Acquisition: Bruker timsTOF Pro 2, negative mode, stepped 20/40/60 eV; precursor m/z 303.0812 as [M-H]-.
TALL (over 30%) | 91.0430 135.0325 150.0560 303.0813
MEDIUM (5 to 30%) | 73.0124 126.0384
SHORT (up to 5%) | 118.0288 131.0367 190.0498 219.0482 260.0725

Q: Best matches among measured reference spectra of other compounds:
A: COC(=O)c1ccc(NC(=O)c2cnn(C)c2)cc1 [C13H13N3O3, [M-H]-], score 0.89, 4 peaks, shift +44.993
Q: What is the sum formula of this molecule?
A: C15H16N2O3S
Q: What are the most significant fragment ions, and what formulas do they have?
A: 150.0560 C8H8NO2-, 135.0325 C7H5NO2-, 126.0384 C6H8NS-, 91.0430 C6H5N-
Q: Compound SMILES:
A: COC(=O)c1ccc(NC(=O)CCc2csc(C)n2)cc1
